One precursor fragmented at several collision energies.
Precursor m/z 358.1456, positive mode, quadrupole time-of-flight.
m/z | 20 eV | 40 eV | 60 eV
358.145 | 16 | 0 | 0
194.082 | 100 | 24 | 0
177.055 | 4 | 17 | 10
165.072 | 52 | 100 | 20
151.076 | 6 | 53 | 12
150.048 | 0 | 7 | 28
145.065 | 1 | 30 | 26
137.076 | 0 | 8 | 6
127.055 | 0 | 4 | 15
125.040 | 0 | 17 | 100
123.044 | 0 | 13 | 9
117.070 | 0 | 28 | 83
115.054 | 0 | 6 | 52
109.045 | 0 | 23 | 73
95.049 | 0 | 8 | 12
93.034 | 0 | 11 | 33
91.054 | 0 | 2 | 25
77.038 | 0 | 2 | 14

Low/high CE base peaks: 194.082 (C10H12NO3+) / 125.040 (C7H6FO+).
adduct	[M+H]+
fragments	194.082 C10H12NO3+, 177.055 C10H9O3+, 165.072 C10H10FO+, 151.076 C9H11O2+, 150.048 C9H7FO+, 145.065 C10H9O+, 127.055 C10H7+, 125.040 C7H6FO+
formula	C20H20FNO4
smiles	C1CCOc2c(F)cccc2C1NC(=O)c1ccc2c(c1)OCCCO2
